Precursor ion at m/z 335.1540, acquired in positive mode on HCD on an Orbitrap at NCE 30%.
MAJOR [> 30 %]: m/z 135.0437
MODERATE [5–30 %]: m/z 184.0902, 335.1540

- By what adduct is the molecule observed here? [M+H]+
- State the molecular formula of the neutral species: C16H22N4O2S
- Proposed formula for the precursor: C16H23N4O2S+
- Give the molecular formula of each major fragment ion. 184.0902 C8H14N3S+, 135.0437 C8H7O2+
- Any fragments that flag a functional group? 135.0437 = methylenedioxybenzyl or methoxybenzoyl
- Rings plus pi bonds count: 8
- Present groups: amide; methoxy; thioether; benzene ring
- SMILES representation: CCCCn1c(CNC(=O)c2ccc(OC)cc2)nnc1SC
